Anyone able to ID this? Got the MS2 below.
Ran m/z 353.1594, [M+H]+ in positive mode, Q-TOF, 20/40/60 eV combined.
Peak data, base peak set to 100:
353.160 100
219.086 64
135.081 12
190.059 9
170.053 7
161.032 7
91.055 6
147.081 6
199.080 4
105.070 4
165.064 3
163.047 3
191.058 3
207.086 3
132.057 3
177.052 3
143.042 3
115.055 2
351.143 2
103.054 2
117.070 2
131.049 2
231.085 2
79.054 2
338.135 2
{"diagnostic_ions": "91.055 = benzyl/tropylium", "formula": "C17H19F3N4O", "rdbe": "9", "smiles": "C(F)(F)(F)c1cc(N(C)C)nc(N2CCc3ccc(OC)cc3C2)n1", "name": "2-(7-methoxy-1,2,3,4-tetrahydroisoquinolin-2-yl)-N,N-dimethyl-6-(trifluoromethyl)pyrimidin-4-amine"}
